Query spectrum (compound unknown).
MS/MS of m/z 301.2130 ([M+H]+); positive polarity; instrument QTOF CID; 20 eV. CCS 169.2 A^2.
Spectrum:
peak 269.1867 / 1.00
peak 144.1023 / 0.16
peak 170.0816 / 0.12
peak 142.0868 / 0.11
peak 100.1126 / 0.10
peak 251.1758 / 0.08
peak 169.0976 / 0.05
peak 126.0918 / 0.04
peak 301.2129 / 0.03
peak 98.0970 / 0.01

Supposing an [M+H]+ ion, M works out to 301.2130 - 1.0073 = 300.2057 Da.
10 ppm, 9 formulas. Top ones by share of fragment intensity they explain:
C16H24N6 -1.7 ppm, 7%
C15H28N2O4 +2.7 ppm, 95%
C13H25FN6O -5.5 ppm, 14%
C10H26F2N6O2 -9.4 ppm, 10%
Highest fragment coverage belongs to C15H28N2O4, which deviates by +2.7 ppm and has RDBE 3.
Annotated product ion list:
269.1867 C14H25N2O3+, loss of methanol (CH4O)
251.1758 C14H23N2O2+, loss of CH6O2
170.0816 C8H12NO3+, loss of C7H17NO
169.0976 C8H13N2O2+, loss of C7H16O2
144.1023 C7H14NO2+, loss of C8H15NO2
142.0868 C7H12NO2+, loss of C8H17NO2
126.0918 C7H12NO+, loss of C8H17NO3
100.1126 C6H14N+, loss of C9H15NO4
The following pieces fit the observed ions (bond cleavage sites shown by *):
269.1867 *C(CC)(CC)CNC(=O)N1CCC(C)C(C(=O)O)C1
251.1758 *C(=O)C1CN(C(=O)NCC(*)(CC)CC)CCC1C
170.0816 *C(=O)N1CCC(C)C(C(=O)O)C1
169.0976 *NC(=O)N1CCC(C)C(C(*)=O)C1
Taken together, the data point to C(CC)(CC)(CNC(=O)N1CCC(C)C(C(=O)O)C1)OC (C15H28N2O4).
